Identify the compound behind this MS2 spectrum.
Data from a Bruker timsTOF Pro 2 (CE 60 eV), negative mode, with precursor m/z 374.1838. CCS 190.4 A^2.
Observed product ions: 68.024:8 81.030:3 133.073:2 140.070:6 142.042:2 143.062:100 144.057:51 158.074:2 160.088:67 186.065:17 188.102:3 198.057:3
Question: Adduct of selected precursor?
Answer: [M+HCOO]-
Question: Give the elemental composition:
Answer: C17H23N5O2
Question: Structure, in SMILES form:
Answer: c1ncnn1-c1cccc(C(C)NC(=O)NC2(CO)CCCC2)c1
Question: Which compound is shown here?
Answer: 3-[1-(hydroxymethyl)cyclopentyl]-1-{1-[3-(1H-1,2,4-triazol-1-yl)phenyl]ethyl}urea
